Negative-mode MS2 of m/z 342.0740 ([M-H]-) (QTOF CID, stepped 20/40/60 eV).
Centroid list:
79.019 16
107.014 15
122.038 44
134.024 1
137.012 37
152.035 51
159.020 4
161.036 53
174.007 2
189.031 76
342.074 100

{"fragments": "189.031 C9H5N2O3-; 161.036 C8H5N2O2-; 159.020 C8H3N2O2-; 152.035 C7H6NO3-; 137.012 C6H3NO3-; 107.014 C6H3O2-", "formula": "C16H13N3O6", "groups": "amide, methoxy, nitro, benzene ring", "smiles": "COc1ccc([N+](=O)[O-])c(C(=O)Nc2ccc3c(c2)oc(=O)n3C)c1"}
